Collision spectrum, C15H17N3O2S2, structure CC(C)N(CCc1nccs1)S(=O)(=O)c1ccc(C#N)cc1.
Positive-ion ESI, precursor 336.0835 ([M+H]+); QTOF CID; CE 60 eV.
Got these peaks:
mass, RA, Annotation
75.0238, 56, C6H3+
98.0066, 55, C4H4NS+
99.0144, 122, C4H5NS+
100.0221, 98, C4H6NS+
102.0343, 1000, C7H4N+
112.0221, 229, C5H6NS+
120.0450, 33, 
130.0405, 190, 
165.9964, 21, C7H4NO2S+
CCS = 175.0
